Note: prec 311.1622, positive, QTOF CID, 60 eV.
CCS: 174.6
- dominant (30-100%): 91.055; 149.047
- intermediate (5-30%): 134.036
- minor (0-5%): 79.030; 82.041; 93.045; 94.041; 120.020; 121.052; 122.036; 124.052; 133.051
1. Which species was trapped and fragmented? [M+H]+
2. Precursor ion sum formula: C16H19N6O+
3. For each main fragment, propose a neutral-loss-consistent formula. 134.036 C6H4N3O+, 124.052 C5H6N3O+, 122.036 C5H4N3O+, 93.045 C5H5N2+, 91.055 C7H7+
4. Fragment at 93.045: C5H5N2+
5. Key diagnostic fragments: 91.055 = benzyl/tropylium
6. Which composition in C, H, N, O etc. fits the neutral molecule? C16H18N6O
7. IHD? 11
8. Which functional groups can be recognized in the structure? amide; benzene ring; pyrazole
9. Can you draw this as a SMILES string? Cn1ncc(C(=O)NCCCc2ccccc2)c1-n1cnnc1
